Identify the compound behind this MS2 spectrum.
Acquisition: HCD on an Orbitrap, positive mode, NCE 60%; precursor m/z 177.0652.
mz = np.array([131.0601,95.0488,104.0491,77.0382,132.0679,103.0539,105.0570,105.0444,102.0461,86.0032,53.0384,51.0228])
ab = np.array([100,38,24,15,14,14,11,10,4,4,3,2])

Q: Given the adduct [M+H]+, what is the neutral mass? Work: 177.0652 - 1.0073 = 176.0579 Da.
Against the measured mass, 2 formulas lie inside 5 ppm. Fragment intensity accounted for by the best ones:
C4H9ClN6 +1.1 ppm, 2%
C9H8N2O2 -3.7 ppm, 98%
A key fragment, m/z 131.0601, matches C8H7N2+ derived from C9H8N2O2 and has no counterpart in C4H9ClN6.
C9H8N2O2 (-3.7 ppm, RDBE 7) gives the best fit to the product ions.
Interpretation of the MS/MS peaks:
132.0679 C8H8N2+, loss of CHO2
131.0601 C8H7N2+, loss of formic acid (or H2O + CO) (CH2O2)
77.0382 C6H5+, loss of C3H4N2O2; phenyl
Each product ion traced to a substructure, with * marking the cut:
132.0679 *Cc1ccc2cn[nH]c2c1
131.0601 *Cc1ccc2cn[nH]c2c1
Here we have 2-(1H-indazol-6-yl)acetic acid, C9H8N2O2, whose SMILES is O=C(O)Cc1ccc2cn[nH]c2c1.
